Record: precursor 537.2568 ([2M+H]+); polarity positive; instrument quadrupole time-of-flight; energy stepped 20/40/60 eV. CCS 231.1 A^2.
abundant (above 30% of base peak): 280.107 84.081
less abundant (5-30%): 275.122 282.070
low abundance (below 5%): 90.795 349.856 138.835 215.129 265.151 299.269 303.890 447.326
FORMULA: C13H20N2O2S
FRAGMENTS: 84.081 C5H10N+
GROUPS: secondary amine, sulfonamide, benzene ring, piperidine
SMILES: CCc1ccccc1S(=O)(=O)NC1CCCNC1
